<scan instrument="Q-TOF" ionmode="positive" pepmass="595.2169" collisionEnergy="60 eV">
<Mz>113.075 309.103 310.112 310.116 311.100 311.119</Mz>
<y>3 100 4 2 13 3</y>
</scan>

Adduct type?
[2M+Na]+
Best-fit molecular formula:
C16H18N2OS
